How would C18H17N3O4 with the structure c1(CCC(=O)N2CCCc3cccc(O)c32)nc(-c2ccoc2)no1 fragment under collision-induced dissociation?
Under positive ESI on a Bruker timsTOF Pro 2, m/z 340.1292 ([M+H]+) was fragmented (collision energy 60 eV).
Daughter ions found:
Large [30-100%] at m/z 107.061, 109.040, 120.045, 122.060, 148.076, 150.092.
Medium [5-30%] at m/z 80.050, 82.029, 92.050, 94.029, 94.065, 103.055, 130.065, 135.056, 148.040, 158.060.
